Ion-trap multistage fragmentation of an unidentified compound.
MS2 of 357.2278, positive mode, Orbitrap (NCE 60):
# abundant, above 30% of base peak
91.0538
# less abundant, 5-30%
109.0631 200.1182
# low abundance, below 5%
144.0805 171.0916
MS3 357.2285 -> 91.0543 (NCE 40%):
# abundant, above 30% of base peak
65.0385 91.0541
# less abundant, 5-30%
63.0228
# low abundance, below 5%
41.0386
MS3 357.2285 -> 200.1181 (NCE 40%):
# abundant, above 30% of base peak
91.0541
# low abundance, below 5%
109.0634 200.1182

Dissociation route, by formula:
C20H29N4O2+ -(C13H22N4O2)-> C7H7+
C20H29N4O2+ -(C8H15NO2)-> C12H14N3+
Precursor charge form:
[M+H]+
Formula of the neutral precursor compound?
C20H28N4O2
Identify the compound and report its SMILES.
CC(NC(=O)C(N)Cc1cn(Cc2ccccc2)cn1)C1CCOCC1
